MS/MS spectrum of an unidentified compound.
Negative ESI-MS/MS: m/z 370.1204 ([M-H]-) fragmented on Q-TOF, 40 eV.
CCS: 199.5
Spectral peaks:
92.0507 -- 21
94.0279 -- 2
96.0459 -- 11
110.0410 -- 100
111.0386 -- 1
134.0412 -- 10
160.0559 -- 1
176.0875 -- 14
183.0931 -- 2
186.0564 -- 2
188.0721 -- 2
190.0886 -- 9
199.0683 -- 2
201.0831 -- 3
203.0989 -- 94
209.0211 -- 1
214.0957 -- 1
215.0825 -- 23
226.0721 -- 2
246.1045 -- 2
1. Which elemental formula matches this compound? C19H18FN3O4
2. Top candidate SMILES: CC(C)c1c(C(=O)NCc2ccc(C(=O)O)o2)cnn1-c1ccc(F)cc1
